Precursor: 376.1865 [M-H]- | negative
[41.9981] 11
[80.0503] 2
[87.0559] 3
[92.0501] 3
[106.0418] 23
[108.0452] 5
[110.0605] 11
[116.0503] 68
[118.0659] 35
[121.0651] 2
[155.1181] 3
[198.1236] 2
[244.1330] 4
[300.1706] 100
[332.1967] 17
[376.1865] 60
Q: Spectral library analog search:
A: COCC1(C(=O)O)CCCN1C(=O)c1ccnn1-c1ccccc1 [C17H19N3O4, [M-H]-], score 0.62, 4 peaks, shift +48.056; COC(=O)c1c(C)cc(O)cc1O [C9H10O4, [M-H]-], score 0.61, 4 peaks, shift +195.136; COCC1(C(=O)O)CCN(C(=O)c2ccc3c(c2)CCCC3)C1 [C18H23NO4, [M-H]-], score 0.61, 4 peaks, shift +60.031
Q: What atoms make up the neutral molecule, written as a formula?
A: C19H27N3O5
Q: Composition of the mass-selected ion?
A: C19H26N3O5-
Q: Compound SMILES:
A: COc1cc(C(=O)O)ccc1CCNC(=O)C1CCN(C(=O)N(C)C)CC1
Q: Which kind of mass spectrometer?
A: Orbitrap ID-X, MSn scans merged into one pseudo-MS2
Q: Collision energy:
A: merged NCE 20/30/40/60
